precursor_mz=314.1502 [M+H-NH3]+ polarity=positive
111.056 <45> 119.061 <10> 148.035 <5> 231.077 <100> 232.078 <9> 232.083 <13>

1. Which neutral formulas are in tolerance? C9H24ClFN8O2 (0.0 ppm), C17H22N4O3 (+0.9 ppm), C17H30O2S2 (+2.3 ppm); 40 CHNOPSFCl formulas within 10 ppm
2. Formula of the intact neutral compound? C17H22N4O3
3. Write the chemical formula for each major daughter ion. 231.077 C12H11N2O3+, 111.056 C5H7N2O+
4. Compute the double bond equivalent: 9
5. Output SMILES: CCc1nc(COc2ccc(C(=O)NCC(N)C3CC3)cc2)no1
6. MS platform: Bruker timsTOF Pro 2
7. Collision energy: 40 eV
8. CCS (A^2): 181.5
